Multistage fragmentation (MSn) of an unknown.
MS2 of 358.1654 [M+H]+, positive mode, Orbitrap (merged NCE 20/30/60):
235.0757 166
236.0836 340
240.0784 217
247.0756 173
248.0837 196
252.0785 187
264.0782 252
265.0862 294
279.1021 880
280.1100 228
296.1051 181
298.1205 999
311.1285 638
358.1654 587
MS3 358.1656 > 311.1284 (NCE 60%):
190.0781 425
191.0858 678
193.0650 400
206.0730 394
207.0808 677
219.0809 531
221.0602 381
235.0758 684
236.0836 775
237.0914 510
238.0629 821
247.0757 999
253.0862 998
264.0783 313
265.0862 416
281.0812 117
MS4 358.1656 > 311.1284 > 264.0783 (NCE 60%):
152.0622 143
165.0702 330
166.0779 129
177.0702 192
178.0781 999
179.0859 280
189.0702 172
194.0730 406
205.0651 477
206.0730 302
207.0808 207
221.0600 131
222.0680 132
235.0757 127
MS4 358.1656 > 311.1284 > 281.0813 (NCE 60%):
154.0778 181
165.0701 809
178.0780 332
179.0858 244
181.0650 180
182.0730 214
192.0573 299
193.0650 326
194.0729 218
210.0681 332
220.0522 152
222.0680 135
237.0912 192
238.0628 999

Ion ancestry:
C20H24NO5+ -(CH5NO)-> C19H19O4+ -(C2H7O)-> C17H12O3+
C20H24NO5+ -(CH5NO)-> C19H19O4+ -(C2H6)-> C17H13O4+
Q: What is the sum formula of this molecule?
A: C20H23NO5
Q: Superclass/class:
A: Alkaloids and derivatives / Aporphines
Q: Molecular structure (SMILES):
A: COc1cc2c(cc1O)CC1c3c(cc(OC)c(OC)c3-2)CC[N+]1(C)[O-]
Q: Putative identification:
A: Rogersine beta-N-oxide
